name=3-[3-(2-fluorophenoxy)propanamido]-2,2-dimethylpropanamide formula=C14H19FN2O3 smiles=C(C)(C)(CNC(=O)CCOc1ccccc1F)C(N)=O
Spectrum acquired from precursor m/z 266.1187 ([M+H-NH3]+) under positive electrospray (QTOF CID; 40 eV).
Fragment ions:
| m/z | rel. int. |
|---|---|
| 70.065 | 51 |
| 72.081 | 342 |
| 77.039 | 90 |
| 95.030 | 132 |
| 97.045 | 425 |
| 98.060 | 47 |
| 125.040 | 999 |
| 126.091 | 31 |
| 167.051 | 108 |
CCS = 157.0
